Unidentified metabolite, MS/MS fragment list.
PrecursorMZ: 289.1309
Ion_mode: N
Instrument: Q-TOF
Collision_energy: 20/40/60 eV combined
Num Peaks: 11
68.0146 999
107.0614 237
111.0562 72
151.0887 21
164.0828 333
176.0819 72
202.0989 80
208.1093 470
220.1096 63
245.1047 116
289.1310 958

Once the [M-H]- adduct is accounted for, M = 289.1309 + 1.0073 = 290.1382 Da.
Got 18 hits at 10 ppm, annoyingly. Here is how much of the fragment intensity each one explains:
C14H18N4O3 +1.0 ppm, 100%
C8H19N8O2P +4.5 ppm, 100%
C12H23N2O4P -4.7 ppm, 100%
Equal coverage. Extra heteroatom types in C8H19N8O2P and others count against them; C14H18N4O3 stands (+1.0 ppm, RDBE 8).
Assigned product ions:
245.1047 C12H13N4O2-, loss of C2H4O
208.1093 C10H14N3O2-, loss of C4H3NO
202.0989 C11H12N3O-, loss of C3H5NO2
164.0828 C8H10N3O-, loss of C6H7NO2
111.0562 C5H7N2O-, loss of C9H10N2O2
107.0614 C6H7N2-, loss of C8H10N2O3
68.0146 C3H2NO-, loss of C11H15N3O2
These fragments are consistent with rac-(5R,7S)-N,5,7-trimethyl-N-[(1,2-oxazol-3-yl)methyl]-1H,4H,5H,7H-pyrano[3,4-c]pyrazole-3-carboxamide, C14H18N4O3 (CC1Cc2c(C(=O)N(C)Cc3ccon3)n[nH]c2C(C)O1).
